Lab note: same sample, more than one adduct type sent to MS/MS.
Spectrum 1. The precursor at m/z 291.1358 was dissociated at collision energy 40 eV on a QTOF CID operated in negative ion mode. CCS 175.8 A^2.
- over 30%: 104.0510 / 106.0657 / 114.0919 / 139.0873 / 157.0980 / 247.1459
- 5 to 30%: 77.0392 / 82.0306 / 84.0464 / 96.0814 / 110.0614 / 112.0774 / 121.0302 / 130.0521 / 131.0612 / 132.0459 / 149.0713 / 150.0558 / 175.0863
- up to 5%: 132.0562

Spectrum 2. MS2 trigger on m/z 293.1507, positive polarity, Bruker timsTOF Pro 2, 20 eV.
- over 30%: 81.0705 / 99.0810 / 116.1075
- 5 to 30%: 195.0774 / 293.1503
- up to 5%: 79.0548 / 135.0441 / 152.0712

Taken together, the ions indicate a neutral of 292.1431 from 291.1358 as [M-H]-, 292.1434 from 293.1507 as [M+H]+.
Assigned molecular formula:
C15H20N2O4
Fragment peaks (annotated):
from the [M-H]- precursor, 247.1459 C14H19N2O2-, 157.0980 C7H13N2O2-, 114.0919 C6H12NO-, 106.0657 C7H8N-, 104.0510 C7H6N-
Suggested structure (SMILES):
O=C(NCc1ccc(C(=O)O)cc1)NC1CCCOCC1
What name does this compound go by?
4-({[(oxepan-4-yl)carbamoyl]amino}methyl)benzoic acid
